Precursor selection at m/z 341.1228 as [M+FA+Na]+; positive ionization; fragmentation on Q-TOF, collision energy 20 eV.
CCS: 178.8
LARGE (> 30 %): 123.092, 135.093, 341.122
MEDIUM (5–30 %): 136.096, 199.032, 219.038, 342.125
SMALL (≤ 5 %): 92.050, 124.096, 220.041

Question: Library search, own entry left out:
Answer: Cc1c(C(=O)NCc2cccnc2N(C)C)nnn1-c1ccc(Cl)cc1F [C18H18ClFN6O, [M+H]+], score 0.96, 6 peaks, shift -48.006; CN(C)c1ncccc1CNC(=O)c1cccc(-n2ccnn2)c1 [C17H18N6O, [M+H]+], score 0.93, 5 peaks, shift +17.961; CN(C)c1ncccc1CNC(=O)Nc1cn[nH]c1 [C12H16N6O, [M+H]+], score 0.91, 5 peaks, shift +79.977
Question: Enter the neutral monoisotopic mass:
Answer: 272.1273
Question: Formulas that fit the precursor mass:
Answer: C11H17FN4O3 (-1.4 ppm), C14H16N4O2 (+2.8 ppm), C14H24OS2 (+4.6 ppm), C6H21ClN8S (-6.4 ppm), C11H20N4O2S (-9.5 ppm); 19 CHNOPSFCl formulas within 10 ppm
Question: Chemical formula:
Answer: C14H16N4O2
Question: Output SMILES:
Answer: O=C(c1ccc[nH]c1=O)N1CCCC(c2ccn[nH]2)C1
Question: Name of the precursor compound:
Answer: 3-[3-(1H-pyrazol-5-yl)piperidine-1-carbonyl]pyridin-2-ol
